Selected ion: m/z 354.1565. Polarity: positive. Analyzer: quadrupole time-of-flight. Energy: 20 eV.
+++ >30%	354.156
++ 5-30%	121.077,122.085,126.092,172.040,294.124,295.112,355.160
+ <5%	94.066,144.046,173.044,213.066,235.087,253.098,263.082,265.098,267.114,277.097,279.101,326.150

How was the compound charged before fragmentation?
[M+H]+
What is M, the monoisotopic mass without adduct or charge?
353.1488
Product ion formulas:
172.040 C10H6NO2+; 122.085 C7H10N2+; 121.077 C7H9N2+
Anyone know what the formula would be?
C18H19N5O3
Equivalents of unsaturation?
12
Moieties:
amide, methoxy, benzene ring, pyridine, pyrrolidine
Identify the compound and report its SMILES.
COC1CN(C(=O)c2cc(O)nc3ccccc23)CC1c1cn(C)nn1
